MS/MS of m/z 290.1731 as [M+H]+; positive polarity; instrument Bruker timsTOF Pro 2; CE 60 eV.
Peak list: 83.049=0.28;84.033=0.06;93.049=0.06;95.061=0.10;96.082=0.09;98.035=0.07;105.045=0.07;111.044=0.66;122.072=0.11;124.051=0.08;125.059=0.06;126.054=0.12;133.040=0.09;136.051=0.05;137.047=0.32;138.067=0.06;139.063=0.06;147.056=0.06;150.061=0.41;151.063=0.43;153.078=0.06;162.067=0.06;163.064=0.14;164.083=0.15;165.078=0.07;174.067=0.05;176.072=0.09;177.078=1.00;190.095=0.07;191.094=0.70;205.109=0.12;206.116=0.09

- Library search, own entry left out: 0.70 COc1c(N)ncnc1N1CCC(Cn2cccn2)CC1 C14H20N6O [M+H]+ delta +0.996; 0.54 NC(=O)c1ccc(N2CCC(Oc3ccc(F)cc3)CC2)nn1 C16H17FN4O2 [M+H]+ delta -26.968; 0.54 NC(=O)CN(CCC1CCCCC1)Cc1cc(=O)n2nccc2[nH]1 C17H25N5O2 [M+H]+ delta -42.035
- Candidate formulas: C13H19N7O (+2.5 ppm), C18H21F2N (+5.6 ppm), C10H23N7OS (-9.2 ppm); 15 CHNOPSFCl formulas within 10 ppm
- Formula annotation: C13H19N7O
- Write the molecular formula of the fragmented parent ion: C13H20N7O+
- Key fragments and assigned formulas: 191.094 C9H11N4O+, 177.078 C8H9N4O+, 164.083 C8H10N3O+, 151.063 C6H7N4O+, 137.047 C5H5N4O+
- Proposed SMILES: COc1c(N)ncnc1N1CCC(Cn2cnnc2)CC1
- Compound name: 5-methoxy-6-{4-[(4H-1,2,4-triazol-4-yl)methyl]piperidin-1-yl}pyrimidin-4-amine
